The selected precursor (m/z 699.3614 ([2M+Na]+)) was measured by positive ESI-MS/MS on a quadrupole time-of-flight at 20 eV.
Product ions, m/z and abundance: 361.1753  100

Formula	C18H22N6O
Fragments	361.1753 C18H22N6NaO+
